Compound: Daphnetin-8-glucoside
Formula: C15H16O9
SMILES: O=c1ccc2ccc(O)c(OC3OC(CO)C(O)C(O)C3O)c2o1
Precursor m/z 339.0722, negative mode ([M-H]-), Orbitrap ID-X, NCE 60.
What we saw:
93.034(5%) 105.034(5%) 121.029(8%) 123.045(6%) 132.022(2%) [C8H4O2-] 133.029(10%) [C8H5O2-] 149.024(9%) [C8H5O3-] 176.011(2%) [C9H4O4-] 177.019(100%) [C9H5O4-]
